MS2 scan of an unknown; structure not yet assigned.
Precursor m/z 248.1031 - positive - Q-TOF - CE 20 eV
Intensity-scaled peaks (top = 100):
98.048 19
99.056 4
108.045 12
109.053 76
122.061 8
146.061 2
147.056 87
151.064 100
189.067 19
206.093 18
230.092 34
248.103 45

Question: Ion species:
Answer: [M+H]+
Question: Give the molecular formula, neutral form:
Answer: C12H13N3O3
Question: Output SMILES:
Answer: CC(=O)Nc1ccc(OCc2nnc(C)o2)cc1
Question: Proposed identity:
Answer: N-{4-[(5-methyl-1,3,4-oxadiazol-2-yl)methoxy]phenyl}acetamide
